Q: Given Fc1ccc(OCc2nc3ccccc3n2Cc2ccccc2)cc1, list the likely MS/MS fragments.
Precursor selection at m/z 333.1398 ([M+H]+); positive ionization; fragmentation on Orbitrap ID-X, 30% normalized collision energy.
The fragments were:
221.107 100 C15H13N2+
222.115 79 C15H14N2+
91.054 47 C7H7+
333.140 13 C21H18FN2O+
207.091 13 C14H11N2+
